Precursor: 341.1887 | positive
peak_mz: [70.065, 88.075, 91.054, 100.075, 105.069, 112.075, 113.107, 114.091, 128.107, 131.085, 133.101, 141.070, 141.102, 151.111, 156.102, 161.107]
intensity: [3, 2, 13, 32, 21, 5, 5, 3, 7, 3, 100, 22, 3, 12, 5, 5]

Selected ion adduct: [M+H]+
Candidate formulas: C20H24F4 (0.0 ppm), C12H29ClN6OS (+0.6 ppm), C11H29N6O2PS (+1.2 ppm), C17H28N2O3S (-1.9 ppm), C10H25FN8O2S (+2.7 ppm); 20 CHNOPSFCl formulas within 5 ppm
MolecularFormula: C17H28N2O3S
Fragment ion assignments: 133.101 C10H13+, 131.085 C10H11+, 128.107 C7H14NO+, 114.091 C6H12NO+, 113.107 C6H13N2+, 112.075 C6H10NO+, 100.075 C5H10NO+
Diagnostic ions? 100.075 = methylene-morpholinium
Give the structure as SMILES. Cc1cc(C)c(C)c(S(=O)(=O)NCCCN2CCOCC2)c1C
Proposed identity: 2,3,5,6-tetramethyl-N-(3-morpholin-4-ylpropyl)benzenesulfonamide
MS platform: Orbitrap ID-X
Energy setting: 60% (normalized)
